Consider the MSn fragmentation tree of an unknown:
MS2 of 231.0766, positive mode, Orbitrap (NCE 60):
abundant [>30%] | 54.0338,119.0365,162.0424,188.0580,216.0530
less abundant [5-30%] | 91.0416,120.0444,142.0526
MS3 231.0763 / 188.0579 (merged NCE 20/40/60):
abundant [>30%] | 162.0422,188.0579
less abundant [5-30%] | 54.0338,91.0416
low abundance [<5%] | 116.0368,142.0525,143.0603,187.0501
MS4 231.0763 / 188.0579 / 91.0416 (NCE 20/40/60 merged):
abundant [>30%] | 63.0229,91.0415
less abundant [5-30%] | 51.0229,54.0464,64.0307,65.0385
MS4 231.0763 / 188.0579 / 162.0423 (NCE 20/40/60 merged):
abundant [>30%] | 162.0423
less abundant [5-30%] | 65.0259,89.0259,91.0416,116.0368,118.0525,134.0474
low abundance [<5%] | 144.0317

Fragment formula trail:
C12H11N2O3+, minus C2H3O gives C10H8N2O2+, minus C2H2 gives C8H6N2O2+
Adduct: [M+H]+. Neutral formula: C12H10N2O3. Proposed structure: n1cc(C(=O)O)cnc1-c1ccccc1OC.
